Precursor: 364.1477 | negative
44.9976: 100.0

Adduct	[M+HCOO]-
Formula	C17H19F2N3O
Precursor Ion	C18H20F2N3O3-
Smiles	O=C(C1CCC(F)(F)CC1)N1CC(n2cnc3ccccc32)C1
Instrument	Orbitrap ID-X
Collision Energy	stepped or merged NCE 15/20/60
